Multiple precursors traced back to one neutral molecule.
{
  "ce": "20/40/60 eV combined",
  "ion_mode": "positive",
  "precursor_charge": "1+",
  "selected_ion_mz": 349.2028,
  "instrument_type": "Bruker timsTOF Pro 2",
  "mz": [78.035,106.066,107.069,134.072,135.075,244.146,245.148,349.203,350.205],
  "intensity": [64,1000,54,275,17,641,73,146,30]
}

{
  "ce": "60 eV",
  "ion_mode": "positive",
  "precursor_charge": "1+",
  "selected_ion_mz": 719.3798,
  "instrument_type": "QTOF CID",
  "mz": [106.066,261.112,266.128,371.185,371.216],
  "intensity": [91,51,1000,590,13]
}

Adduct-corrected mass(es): 348.1955 from 349.2028 as [M+H]+; 348.1953 from 719.3798 as [2M+Na]+.
State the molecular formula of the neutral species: C21H24N4O. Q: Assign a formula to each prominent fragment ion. from the [M+H]+ precursor, 244.146 C14H18N3O+; 134.072 C7H8N3+; 106.066 C7H8N+; 78.035 C5H4N+. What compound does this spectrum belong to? 3-cyclobutyl-N-{1-[2-(pyridin-2-yl)ethyl]-1H-1,3-benzodiazol-2-yl}propanamide. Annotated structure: O=C(CCC1CCC1)Nc1nc2ccccc2n1CCc1ccccn1.
